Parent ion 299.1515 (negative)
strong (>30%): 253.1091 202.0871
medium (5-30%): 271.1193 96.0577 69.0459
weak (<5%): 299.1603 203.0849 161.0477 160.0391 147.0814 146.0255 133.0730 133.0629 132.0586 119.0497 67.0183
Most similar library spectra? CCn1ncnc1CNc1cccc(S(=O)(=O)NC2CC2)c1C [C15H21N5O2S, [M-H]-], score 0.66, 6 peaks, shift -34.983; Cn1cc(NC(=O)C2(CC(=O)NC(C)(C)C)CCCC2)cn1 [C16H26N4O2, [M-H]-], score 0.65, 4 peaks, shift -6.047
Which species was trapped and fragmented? [M-H]-
Formulas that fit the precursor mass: C16H20N4O2 (+0.5 ppm), C9H17FN10O (+5.6 ppm), C13H26F2O3S (+5.7 ppm), C12H26ClFN2O3 (-9.4 ppm); 27 CHNOPSFCl formulas within 10 ppm
Deduce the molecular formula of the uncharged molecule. C16H20N4O2
Peak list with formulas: 271.1193 C14H15N4O2-, 253.1091 C14H13N4O-, 202.0871 C12H12NO2-, 160.0391 C9H6NO2-, 96.0577 C4H6N3-, 67.0183 C4H3O-
Structure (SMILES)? C1(c2cccc(O)c2)CCCCN1C(=O)c1ncn(CC)n1
Which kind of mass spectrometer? Bruker timsTOF Pro 2
Energy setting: 40 eV
CCS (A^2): 171.3
